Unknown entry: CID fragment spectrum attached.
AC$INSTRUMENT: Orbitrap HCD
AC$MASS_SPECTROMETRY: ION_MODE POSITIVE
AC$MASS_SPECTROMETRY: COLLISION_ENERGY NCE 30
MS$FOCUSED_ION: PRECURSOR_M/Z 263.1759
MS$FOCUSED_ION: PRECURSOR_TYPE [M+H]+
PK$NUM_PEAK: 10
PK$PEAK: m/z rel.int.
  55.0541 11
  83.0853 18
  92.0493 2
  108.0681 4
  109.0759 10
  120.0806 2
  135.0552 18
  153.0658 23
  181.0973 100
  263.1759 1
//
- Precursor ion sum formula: C15H23N2O2+
- Assign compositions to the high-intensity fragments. 181.0973 C9H13N2O2+, 153.0658 C7H9N2O2+, 83.0853 C6H11+
- Which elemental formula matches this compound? C15H22N2O2
- Count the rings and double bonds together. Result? 6
- Functional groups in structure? ester, aniline nitrogen, benzene ring
- So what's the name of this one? Ferrostatin-1
- Structural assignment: CCOC(=O)c1ccc(NC2CCCCC2)c(N)c1
